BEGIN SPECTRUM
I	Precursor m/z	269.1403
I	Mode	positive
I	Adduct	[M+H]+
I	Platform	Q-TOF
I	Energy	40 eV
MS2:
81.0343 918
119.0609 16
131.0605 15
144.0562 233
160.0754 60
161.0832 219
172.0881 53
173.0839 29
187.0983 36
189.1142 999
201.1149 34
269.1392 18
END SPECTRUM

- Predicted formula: C15H16N4O
- Tentative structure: C(C)Nc1nc(NCc2ccco2)c2ccccc2n1
